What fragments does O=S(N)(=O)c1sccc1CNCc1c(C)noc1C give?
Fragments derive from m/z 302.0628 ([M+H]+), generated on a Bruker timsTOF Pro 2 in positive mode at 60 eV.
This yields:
175.9818: I = 3
157.9734: I = 3 C5H4NOS2+
155.9574: I = 4 C5H2NOS2+
139.9635: I = 62 C5H2NS2+
130.9640: I = 4 C4H3OS2+
129.9791: I = 11 C4H4NS2+
124.9928: I = 10
123.9866: I = 4
117.0695: I = 3
114.0014: I = 7
112.9529: I = 4 C4HS2+
112.0233: I = 6
110.0612: I = 54 C6H8NO+
110.0058: I = 7 C5H4NS+
102.9679: I = 37 C3H3S2+
97.0115: I = 5 C5H5S+
96.0822: I = 3
95.9913: I = 100
84.0035: I = 6 C4H4S+
68.0502: I = 72 C4H6N+
